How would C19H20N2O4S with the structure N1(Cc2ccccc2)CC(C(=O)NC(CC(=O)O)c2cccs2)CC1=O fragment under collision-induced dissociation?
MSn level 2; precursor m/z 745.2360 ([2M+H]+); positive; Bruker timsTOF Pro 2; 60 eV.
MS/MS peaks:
- 85.012 | 2 (C4H5S+)
- 91.055 | 100 (C7H7+)
- 100.040 | 2 (C4H6NO2+)
- 111.027 | 4 (C6H7S+)
- 113.006 | 59
- 120.082 | 13 (C8H10N+)
- 137.006 | 5 (C7H5OS+)
- 141.066 | 3 (C6H9N2O2+)
- 155.017 | 61 (C7H7O2S+)
- 203.053 | 3
- 219.113 | 37 (C12H15N2O2+)
- 245.063 | 6
Collision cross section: 270.5
